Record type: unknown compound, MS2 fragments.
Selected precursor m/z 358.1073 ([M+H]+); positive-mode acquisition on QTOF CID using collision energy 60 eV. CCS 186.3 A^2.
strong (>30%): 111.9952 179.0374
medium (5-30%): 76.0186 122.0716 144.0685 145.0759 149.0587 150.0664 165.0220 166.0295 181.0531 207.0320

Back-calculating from [M+H]+, 358.1073 - 1.0073 yields a neutral mass of 357.1000 Da.
Mass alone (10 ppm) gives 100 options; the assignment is C17H16ClN5O2, error +2.2 ppm, RDBE 12.
Which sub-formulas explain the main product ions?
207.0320 C10H8ClN2O+, loss of C7H9N3O
181.0531 C9H10ClN2+, loss of C8H7N3O2
179.0374 C9H8ClN2+, loss of C8H9N3O2
150.0664 C7H8N3O+, loss of C10H9ClN2O
144.0685 C9H8N2+, loss of C8H9ClN3O2
Compound: 6-{6-chloro-2-ethylimidazo[1,2-a]pyridine-3-carbonyl}-2H,3H,5H,6H,7H,8H-pyrido[4,3-c]pyridazin-3-one. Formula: C17H16ClN5O2. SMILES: c1(=O)cc2c(n[nH]1)CCN(C(=O)c1c(CC)nc3ccc(Cl)cn13)C2.
